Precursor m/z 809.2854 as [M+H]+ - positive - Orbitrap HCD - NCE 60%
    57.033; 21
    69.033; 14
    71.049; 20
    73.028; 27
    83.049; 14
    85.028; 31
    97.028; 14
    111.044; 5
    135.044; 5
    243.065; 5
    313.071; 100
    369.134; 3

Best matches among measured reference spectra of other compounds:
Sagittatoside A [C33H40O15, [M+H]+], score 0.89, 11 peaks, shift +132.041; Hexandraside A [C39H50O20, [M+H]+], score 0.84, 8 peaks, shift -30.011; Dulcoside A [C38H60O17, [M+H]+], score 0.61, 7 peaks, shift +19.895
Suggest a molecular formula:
C38H48O19
Which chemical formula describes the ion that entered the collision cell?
C38H49O19+
Fragmentation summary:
85.028 C4H5O2+; 83.049 C5H7O+; 73.028 C3H5O2+; 71.049 C4H7O+; 57.033 C3H5O+
Which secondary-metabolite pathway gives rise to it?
Shikimates and Phenylpropanoids / Flavonoids / Flavonols
2D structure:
COc1ccc(-c2oc3c(CC=C(C)C)c(OC4OC(CO)C(O)C(O)C4O)cc(O)c3c(=O)c2OC2OC(C)C(O)C(O)C2OC2OCC(O)C(O)C2O)cc1
Compound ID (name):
Epimedin B
